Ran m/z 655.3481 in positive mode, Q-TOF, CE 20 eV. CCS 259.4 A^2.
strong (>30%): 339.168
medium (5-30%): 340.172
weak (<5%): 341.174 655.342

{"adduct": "[2M+Na]+", "neutral_mass": "316.1787", "formula": "C18H24N2O3"}
